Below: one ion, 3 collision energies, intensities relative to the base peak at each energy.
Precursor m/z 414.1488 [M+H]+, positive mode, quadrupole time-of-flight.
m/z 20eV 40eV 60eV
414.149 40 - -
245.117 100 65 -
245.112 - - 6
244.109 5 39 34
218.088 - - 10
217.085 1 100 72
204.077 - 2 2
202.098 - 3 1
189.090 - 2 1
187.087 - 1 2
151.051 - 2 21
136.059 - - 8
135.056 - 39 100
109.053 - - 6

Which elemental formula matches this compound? C21H23N3O4S. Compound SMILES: COc1cc(-c2noc(C3(S(=O)(=O)c4cc(C)ccc4C)CCCC3)n2)ccn1. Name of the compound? 4-{5-[1-(2,5-dimethylbenzenesulfonyl)cyclopentyl]-1,2,4-oxadiazol-3-yl}-2-methoxypyridine.
